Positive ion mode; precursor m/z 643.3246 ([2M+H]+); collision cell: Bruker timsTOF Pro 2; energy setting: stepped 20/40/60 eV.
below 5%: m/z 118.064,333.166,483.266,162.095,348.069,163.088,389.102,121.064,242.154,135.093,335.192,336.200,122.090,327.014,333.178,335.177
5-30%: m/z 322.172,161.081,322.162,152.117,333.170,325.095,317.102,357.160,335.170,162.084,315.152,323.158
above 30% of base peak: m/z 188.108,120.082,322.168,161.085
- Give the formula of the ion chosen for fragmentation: C36H39N10O2+
- State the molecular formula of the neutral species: C18H19N5O
- Proposed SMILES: Cc1cc(C#N)nc(NC(C)c2ccc(NC(=O)C3CC3)cc2)n1
